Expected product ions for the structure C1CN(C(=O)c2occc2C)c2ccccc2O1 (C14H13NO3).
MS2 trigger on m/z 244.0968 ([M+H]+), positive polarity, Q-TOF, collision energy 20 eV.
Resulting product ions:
strong (>30%): 109.029 244.097
medium (5-30%): 134.061 162.055
Ion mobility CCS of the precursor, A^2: 149.4
